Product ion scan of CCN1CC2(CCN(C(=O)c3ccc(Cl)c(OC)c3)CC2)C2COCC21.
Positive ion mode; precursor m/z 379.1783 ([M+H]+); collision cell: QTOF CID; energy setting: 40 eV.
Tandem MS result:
141.0112 : 6 = C7H6ClO+
150.1287 : 2 = C10H16N+
169.0063 : 100 = C8H6ClO2+
349.1691 : 7 = C19H26ClN2O2+
361.1678 : 2 = C20H26ClN2O2+
379.1794 : 32 = C20H28ClN2O3+
